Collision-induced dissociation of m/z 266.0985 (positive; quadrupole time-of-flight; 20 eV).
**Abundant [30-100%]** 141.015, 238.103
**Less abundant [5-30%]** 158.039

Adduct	[M+H-NH3]+
Neutral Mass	282.1180
Formula	C14H16F2N2O2
Smiles	NC(=O)C1(NC(=O)c2cc(F)ccc2F)CCCCC1
